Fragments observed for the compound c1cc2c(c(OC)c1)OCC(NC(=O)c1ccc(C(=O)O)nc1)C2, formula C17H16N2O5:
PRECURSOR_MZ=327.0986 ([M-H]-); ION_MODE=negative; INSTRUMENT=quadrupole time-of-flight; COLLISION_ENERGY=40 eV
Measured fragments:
78.035 -- 30 C5H4N-
108.022 -- 23 C6H4O2-
120.045 -- 17
121.040 -- 100 C6H5N2O-
134.037 -- 45 C8H6O2-
147.056 -- 83 C8H7N2O-
149.060 -- 12 C9H9O2-
162.056 -- 25 C9H8NO2-
CCS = 179.6
